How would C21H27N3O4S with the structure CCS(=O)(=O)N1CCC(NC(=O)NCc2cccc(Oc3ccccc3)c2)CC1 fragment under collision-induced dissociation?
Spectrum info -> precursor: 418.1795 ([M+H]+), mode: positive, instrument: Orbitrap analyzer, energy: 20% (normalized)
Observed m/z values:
122.0269   2, 176.0740   33, 183.0804   38, 193.1005   100, 200.1069   11
